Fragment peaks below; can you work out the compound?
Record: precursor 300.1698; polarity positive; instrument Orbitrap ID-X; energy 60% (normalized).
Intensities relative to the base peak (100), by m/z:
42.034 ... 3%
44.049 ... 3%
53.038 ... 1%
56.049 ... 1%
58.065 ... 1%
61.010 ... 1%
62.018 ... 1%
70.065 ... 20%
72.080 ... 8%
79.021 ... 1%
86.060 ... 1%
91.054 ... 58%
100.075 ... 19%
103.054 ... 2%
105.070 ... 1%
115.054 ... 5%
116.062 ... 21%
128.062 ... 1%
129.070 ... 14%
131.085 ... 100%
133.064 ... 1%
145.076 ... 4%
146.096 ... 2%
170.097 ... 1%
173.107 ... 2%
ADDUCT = [M+H]+
FORMULA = C17H21N3O2
SMILES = CN1CCOC(c2nc(Cc3ccc4c(c3)CCC4)no2)C1
